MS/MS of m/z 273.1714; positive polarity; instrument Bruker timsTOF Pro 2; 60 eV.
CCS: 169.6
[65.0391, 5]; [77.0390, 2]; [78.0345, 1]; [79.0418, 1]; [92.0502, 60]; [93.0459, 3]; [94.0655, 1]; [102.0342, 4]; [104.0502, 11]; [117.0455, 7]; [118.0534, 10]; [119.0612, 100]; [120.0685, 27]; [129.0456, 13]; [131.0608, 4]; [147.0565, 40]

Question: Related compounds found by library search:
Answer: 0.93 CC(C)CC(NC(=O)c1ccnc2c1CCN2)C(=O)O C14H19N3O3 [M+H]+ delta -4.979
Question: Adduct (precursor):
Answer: [M+H]+
Question: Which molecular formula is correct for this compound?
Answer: C15H20N4O
Question: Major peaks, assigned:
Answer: 147.0565 C8H7N2O+, 119.0612 C7H7N2+, 92.0502 C6H6N+
Question: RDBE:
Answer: 8
Question: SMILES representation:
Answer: NC1CN(C(=O)c2ccnc3c2CCN3)CC12CCC2
